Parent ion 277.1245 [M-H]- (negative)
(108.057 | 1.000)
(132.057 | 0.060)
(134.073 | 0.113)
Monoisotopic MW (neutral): 278.1314
Write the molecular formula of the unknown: C12H18N6S
Write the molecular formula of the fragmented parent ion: C12H17N6S-
Which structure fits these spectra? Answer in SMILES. CCc1nsc(NCCc2nnc3n2CCCC3)n1
Which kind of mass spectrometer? Bruker timsTOF Pro 2
CE: 60 eV
Collision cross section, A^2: 167.1
